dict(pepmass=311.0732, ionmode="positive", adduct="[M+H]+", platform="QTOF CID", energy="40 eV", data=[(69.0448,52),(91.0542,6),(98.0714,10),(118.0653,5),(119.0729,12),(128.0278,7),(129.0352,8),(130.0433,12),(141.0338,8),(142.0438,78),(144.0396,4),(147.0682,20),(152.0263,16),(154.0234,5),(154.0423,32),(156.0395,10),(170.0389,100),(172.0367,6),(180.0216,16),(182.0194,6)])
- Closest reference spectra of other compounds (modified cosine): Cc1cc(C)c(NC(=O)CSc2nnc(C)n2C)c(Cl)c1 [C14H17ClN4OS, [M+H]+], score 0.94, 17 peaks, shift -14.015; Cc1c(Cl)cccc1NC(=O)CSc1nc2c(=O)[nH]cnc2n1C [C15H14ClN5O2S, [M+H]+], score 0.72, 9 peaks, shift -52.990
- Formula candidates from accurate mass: C13H15ClN4OS (+1.3 ppm), C14H16ClN2O2P (+6.9 ppm), C14H10N6OS (+7.2 ppm), C14H14O8 (-9.5 ppm), C10H10F4N4O3 (-9.6 ppm); 71 CHNOPSFCl formulas within 10 ppm
- Proposed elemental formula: C13H15ClN4OS
- Best-matching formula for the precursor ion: C13H16ClN4OS+
- Assign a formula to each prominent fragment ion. 170.0389 C6H8N3OS+, 154.0423 C8H9ClN+, 142.0438 C5H8N3S+
- Top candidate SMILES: Cc1ccc(NC(=O)CSc2nnc(C)n2C)c(Cl)c1
